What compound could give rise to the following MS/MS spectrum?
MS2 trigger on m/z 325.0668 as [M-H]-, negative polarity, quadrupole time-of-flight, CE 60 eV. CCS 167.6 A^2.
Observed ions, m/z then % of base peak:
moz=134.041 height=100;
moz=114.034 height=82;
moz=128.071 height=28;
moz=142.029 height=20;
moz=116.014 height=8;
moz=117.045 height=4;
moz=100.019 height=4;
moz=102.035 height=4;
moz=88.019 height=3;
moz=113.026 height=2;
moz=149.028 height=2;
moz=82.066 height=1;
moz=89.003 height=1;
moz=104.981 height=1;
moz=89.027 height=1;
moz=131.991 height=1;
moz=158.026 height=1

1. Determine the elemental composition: C14H15FN2O4S
2. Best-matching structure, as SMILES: CC1(C(=O)O)CCCN1S(=O)(=O)Cc1cc(C#N)ccc1F
